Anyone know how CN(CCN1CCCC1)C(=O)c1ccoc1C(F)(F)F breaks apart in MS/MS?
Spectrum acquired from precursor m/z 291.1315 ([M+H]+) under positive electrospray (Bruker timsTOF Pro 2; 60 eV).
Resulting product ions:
mass: [107.011, 135.006, 163.001, 220.059]
height: [139, 676, 999, 22]
CCS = 157.5
